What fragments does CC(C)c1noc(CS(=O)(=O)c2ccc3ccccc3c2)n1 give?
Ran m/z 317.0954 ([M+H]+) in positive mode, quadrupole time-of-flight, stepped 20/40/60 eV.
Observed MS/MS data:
77.0388 2 / 85.0765 3 / 126.0793 3 / 127.0547 100 / 155.0596 4 / 175.0216 2 / 191.0168 42 / 193.0141 3 / 233.0277 19 / 317.0963 15
